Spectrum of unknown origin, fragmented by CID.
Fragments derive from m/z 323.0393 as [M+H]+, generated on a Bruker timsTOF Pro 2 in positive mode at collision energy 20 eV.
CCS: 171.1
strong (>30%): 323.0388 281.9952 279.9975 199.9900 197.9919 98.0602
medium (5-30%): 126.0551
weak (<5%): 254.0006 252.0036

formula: C14H15BrN2O2
smiles: CN1CC(C(=O)N2CCc3cc(Br)ccc32)CC1=O
